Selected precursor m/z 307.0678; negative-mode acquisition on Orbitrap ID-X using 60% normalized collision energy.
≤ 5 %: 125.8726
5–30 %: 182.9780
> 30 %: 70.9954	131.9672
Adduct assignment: [M-H]-. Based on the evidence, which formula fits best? C15H17ClN2OS. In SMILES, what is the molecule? c1cc(C(C)(C)C)ccc1NC(=O)c1sc(Cl)nc1C. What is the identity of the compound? N-(4-tert-butylphenyl)-2-chloro-4-methyl-1,3-thiazole-5-carboxamide.
